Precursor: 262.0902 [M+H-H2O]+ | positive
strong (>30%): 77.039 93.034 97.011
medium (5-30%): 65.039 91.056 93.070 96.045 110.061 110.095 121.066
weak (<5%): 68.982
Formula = C14H17NO3S
Name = 3-[2-(thiophen-3-yl)acetamido]bicyclo[2.2.1]heptane-2-carboxylic acid
Smiles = O=C(Cc1ccsc1)NC1C2CCC(C2)C1C(=O)O
Instrument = Bruker timsTOF Pro 2
Collision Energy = 60 eV
Ccs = 157.2
